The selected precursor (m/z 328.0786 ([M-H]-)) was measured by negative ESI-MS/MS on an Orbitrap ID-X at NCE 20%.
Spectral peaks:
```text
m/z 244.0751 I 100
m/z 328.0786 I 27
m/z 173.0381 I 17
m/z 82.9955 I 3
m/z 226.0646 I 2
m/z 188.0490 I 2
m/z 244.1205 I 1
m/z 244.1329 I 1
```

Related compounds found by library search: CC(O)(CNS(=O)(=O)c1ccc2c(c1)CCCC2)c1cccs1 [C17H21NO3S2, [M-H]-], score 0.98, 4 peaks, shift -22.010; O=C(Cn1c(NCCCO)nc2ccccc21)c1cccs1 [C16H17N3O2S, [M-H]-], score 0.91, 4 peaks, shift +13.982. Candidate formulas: C11H21FNO5PS (-1.0 ppm), C13H19N3O3S2 (-2.8 ppm), C13H16FN3O4S (+4.0 ppm), C13H16F5NOS (-4.3 ppm); 34 CHNOPSFCl formulas within 5 ppm. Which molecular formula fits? C13H19N3O3S2. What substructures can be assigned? alcohol, sulfonamide, thiophene, pyrazole. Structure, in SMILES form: Cc1nn(C)c(C)c1S(=O)(=O)NCC(C)(O)c1cccs1.
